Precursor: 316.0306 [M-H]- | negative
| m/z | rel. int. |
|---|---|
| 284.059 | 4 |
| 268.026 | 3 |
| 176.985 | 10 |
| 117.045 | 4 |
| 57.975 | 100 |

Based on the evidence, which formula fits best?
C15H12ClN3OS
Proposed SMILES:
COc1ccc(Cl)cc1-c1n[nH]c(=S)n1-c1ccccc1
Instrument:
Orbitrap ID-X
Which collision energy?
NCE 60%
